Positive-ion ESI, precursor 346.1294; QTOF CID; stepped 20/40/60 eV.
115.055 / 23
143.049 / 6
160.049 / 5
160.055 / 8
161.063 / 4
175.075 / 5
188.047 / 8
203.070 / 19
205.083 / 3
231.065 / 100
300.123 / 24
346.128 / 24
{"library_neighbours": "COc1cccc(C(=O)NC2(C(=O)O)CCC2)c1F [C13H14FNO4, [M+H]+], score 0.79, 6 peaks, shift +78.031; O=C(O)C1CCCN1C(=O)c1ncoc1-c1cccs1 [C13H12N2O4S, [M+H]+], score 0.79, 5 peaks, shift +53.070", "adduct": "[M+H]+", "formula": "C18H19NO6", "smiles": "C1CCN(C(=O)c2ccc(COc3ccccc3OC)o2)C1C(=O)O"}
